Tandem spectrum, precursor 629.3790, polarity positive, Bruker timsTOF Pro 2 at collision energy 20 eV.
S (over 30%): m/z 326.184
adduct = [2M+Na]+
formula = C17H25N3O2
fragments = 326.184 C17H25N3NaO2+
rdbe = 7
